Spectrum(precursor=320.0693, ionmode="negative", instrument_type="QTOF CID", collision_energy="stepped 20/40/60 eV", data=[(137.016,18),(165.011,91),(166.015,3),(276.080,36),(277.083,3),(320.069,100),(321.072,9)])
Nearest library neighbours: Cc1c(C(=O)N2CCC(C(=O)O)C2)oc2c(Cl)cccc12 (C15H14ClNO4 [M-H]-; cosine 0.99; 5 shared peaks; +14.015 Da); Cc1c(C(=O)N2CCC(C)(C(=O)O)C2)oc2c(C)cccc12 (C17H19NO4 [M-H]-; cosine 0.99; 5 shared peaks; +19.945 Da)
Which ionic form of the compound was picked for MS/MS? [M-H]-
Monoisotopic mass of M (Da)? 321.0768
Provide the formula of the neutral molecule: C16H16ClNO4
Predicted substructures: carboxylic acid, amide, benzene ring, pyrrolidine, furan, aryl chloride
Deduced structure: CC1(C(=O)O)CCN(C(=O)c2oc3c(Cl)cccc3c2C)C1
